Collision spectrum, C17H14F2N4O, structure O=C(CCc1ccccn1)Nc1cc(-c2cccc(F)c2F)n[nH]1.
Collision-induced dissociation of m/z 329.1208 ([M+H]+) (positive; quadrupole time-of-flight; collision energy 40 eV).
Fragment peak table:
BIG PEAKS [above 30% of base peak]: m/z 134.0606, 106.0661
MID-SIZE PEAKS [5-30%]: m/z 78.0349
SMALL PEAKS [below 5%]: m/z 117.0582
